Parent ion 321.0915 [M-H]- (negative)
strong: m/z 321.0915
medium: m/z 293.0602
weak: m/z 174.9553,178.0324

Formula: C15H18N2O4S
Precursor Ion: C15H17N2O4S-
Fragments: 293.0602 C13H13N2O4S-; 178.0324 C9H8NOS-
Smiles: c1(NC(=O)C2=COCCO2)sc2c(c1C(=O)NC)CCCC2
Instrument: Orbitrap ID-X
Collision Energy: NCE 20%
